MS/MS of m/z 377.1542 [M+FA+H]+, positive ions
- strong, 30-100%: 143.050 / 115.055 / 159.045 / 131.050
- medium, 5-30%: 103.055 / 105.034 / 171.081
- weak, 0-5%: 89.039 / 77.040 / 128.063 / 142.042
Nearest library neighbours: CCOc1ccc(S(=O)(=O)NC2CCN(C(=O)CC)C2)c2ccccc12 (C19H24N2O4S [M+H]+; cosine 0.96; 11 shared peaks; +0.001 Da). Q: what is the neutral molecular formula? C18H22N2O2S. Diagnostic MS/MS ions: 77.040 = phenyl. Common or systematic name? 1-(4-methoxyphenyl)-N-[(4-methyl-1,3-thiazol-2-yl)methyl]cyclopentane-1-carboxamide. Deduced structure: COc1ccc(C2(C(=O)NCc3nc(C)cs3)CCCC2)cc1. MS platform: Bruker timsTOF Pro 2. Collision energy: 60 eV.
